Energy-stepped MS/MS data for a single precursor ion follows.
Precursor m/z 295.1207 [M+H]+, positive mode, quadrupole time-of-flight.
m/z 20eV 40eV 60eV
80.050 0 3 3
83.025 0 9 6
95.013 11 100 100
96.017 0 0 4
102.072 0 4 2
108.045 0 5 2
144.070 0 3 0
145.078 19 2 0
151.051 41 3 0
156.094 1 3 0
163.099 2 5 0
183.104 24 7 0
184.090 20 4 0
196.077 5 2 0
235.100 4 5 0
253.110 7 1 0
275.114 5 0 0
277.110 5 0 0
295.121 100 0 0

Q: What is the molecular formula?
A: C13H15FN4O3
Q: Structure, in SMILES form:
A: Cc1nnc(N2CC(F)CC2CNC(=O)c2ccoc2)o1
Q: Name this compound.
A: N-{[(2S,4S)-4-fluoro-1-(5-methyl-1,3,4-oxadiazol-2-yl)pyrrolidin-2-yl]methyl}furan-3-carboxamide
